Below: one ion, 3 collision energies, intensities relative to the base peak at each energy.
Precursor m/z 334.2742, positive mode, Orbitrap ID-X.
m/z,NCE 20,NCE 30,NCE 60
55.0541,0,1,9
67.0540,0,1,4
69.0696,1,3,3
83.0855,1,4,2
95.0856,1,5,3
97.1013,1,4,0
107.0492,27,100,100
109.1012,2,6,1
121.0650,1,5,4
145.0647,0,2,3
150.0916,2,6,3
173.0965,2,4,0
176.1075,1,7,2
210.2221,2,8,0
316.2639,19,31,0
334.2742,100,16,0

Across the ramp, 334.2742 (C21H36NO2+) is the base peak at the low end and 107.0492 (C7H7O+) at the high end.
- Anyone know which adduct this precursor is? [M+H]+
- Annotated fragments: 316.2639 C21H34NO+, 107.0492 C7H7O+
- Formula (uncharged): C21H35NO2
- Which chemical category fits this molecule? Benzenoids > Benzene and substituted derivatives > Phenethylamines
- Proper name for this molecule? 4-[(E)-3-Hydroxy-8,10-dimethyl-2-(methylamino)dodec-6-enyl]phenol
- Give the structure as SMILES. C(CC=CC(C)CC(C)CC)C(O)C(Cc1ccc(O)cc1)NC
